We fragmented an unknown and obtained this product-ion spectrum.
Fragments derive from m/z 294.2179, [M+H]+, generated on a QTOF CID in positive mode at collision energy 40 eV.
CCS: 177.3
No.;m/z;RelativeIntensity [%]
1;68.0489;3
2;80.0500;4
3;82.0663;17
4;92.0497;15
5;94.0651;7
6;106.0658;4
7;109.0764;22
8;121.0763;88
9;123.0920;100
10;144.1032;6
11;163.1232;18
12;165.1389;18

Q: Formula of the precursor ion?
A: C16H28N3O2+
Q: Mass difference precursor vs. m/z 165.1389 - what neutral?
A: C6H11NO2
Q: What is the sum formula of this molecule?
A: C16H27N3O2
Q: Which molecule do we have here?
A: [(2S,4R)-4-methoxy-1-({6-[methyl(propan-2-yl)amino]pyridin-3-yl}methyl)pyrrolidin-2-yl]methanol
Q: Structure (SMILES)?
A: COC1CC(CO)N(Cc2ccc(N(C)C(C)C)nc2)C1
